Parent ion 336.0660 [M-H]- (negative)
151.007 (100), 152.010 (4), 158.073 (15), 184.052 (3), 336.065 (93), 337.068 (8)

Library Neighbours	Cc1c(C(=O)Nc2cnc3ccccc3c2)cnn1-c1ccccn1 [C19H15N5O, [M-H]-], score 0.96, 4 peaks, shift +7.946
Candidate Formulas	C8H14F3N3O8 (-0.1 ppm), C17H12ClN5O (+0.7 ppm), C17H11F4NO2 (+2.0 ppm), C15H16NO6P (+5.2 ppm), C11H16ClF4NO4 (+8.5 ppm); 94 CHNOPSFCl formulas within 10 ppm
Formula	C17H12ClN5O
Precursor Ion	C17H11ClN5O-
Rdbe	14
Groups	amide; nitrile; benzene ring; pyridine; pyrazole; aryl chloride
Smiles	Cc1c(C(=O)Nc2ccc(Cl)c(C#N)c2)cnn1-c1ccccn1
Instrument	Bruker timsTOF Pro 2
Collision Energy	20 eV
Ccs	181.8
